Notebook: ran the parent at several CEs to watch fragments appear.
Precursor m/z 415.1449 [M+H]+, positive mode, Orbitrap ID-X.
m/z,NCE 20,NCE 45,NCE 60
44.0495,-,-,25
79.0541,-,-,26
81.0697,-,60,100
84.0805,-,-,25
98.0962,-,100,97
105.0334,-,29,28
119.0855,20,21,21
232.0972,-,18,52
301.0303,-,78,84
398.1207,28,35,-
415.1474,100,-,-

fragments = 301.0303 C11H7F6O3+, 232.0972 C13H14NO3+, 105.0334 C7H5O+, 98.0962 C6H12N+, 84.0805 C5H10N+, 81.0697 C6H9+, 79.0541 C6H7+, 44.0495 C2H6N+
formula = C17H20F6N2O3
class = Benzene and substituted derivatives / Benzoic acids and derivatives
smiles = N(CC1CCCCN1)C(=O)c1cc(OCC(F)(F)F)ccc1OCC(F)(F)F
name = flecainide
